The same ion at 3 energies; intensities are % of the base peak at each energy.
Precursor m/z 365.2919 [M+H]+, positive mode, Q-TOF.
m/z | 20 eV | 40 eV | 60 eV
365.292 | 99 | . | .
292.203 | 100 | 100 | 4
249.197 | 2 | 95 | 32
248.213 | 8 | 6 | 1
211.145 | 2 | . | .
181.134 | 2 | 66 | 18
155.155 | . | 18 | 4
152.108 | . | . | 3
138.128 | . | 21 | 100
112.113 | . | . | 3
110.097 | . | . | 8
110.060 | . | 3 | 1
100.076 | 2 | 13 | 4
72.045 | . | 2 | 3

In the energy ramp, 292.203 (C16H26N3O2+) starts as the base peak and 138.128 (C9H16N+) ends as it.
{"fragments": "292.203 C16H26N3O2+; 249.197 C15H25N2O+; 181.134 C10H17N2O+; 155.155 C9H19N2+; 138.128 C9H16N+; 100.076 C5H10NO+", "formula": "C20H36N4O2", "smiles": "CCN(CC)C(=O)N1CCC(C(=O)N2CCC3(CCNCC3)CC2)CC1"}
